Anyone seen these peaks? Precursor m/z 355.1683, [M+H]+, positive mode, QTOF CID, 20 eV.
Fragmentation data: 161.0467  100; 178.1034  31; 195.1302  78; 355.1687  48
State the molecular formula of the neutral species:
C18H19FN6O
Determine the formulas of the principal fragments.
195.1302 C11H16FN2+; 178.1034 C11H13FN+; 161.0467 C7H5N4O+
Loss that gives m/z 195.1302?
C7H4N4O
Putative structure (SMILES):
O=C(Nc1nc2ccccn2n1)NC1CCCN(c2cccc(F)c2)C1
